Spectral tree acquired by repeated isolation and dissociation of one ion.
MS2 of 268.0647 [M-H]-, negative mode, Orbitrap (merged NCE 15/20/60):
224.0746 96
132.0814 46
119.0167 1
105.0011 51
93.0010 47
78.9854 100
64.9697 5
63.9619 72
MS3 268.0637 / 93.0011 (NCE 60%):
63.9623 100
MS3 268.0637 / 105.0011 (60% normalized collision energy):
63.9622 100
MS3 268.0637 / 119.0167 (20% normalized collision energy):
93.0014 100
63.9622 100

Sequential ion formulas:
C12H14NO4S-, minus C10H9NO2 gives C2H5O2S-
C12H14NO4S-, minus C9H9NO2 gives C3H5O2S-
C12H14NO4S-, minus C8H7NO2 gives C4H7O2S-
Formula: C12H15NO4S
Smiles: C1CN(C(C(=O)O)c2ccccc2)CCS1(=O)=O
